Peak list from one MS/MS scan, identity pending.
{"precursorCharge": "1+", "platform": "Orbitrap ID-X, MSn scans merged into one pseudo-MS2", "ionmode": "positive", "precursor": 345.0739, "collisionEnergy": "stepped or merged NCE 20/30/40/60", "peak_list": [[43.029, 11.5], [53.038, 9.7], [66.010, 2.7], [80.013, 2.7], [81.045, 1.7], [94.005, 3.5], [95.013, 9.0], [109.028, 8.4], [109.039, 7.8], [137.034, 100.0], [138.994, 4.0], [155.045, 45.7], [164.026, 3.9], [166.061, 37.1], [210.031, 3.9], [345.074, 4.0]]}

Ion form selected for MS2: [M+H]+. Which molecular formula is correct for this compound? C16H13ClN4O3. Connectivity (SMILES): Cn1nc(C(=O)NCc2cc(-c3ccc(Cl)cc3)on2)ccc1=O.
